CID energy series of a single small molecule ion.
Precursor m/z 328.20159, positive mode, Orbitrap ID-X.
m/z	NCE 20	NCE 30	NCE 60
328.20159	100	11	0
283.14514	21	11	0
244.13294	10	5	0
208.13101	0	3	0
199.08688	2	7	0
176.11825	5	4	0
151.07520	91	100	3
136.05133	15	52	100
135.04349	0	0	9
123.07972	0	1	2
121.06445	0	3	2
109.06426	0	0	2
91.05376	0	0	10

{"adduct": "[M+H]+", "fragments": "283.14514 C17H19N2O2+, 151.07520 C9H11O2+, 91.05376 C7H7+", "formula": "C19H25N3O2", "smiles": "COc1cccc(CN2CCN(Cc3cccnc3)CC2)c1OC", "name": "1-(2,3-dimethoxybenzyl)-4-(pyridin-3-ylmethyl)piperazine"}
